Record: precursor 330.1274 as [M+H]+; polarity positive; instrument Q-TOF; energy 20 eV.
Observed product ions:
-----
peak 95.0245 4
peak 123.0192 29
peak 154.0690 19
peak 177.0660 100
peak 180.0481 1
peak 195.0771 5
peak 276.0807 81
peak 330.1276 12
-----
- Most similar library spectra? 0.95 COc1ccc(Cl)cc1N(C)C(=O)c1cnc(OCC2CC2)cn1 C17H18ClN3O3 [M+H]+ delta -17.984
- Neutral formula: C17H19N3O2S
- Identify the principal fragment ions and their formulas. 276.0807 C13H14N3O2S+, 177.0660 C9H9N2O2+, 154.0690 C8H12NS+, 123.0192 C5H3N2O2+, 95.0245 C4H3N2O+
- SMILES: C(=O)(c1cnc(OCC2CC2)cn1)N(C)c1cccc(SC)c1
- What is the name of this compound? 5-(cyclopropylmethoxy)-N-methyl-N-[3-(methylsulfanyl)phenyl]pyrazine-2-carboxamide
